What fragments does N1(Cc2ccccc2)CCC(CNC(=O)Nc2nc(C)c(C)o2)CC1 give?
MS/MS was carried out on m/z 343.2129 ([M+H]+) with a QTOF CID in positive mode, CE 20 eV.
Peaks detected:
productMz:231.1497 | h:100 | assignment:C14H19N2O+,
productMz:113.0711 | h:17 | assignment:C5H9N2O+,
productMz:230.0823 | h:6,
productMz:343.2132 | h:5 | assignment:C19H27N4O2+,
productMz:205.1702 | h:4 | assignment:C13H21N2+
CCS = 187.6
